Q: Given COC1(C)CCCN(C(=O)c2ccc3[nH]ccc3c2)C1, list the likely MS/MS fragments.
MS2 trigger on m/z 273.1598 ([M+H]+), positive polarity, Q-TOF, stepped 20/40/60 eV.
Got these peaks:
m/e,rel. int.
89.039,0.11
116.050,0.65
144.045,1.00
241.134,0.13
273.160,0.04
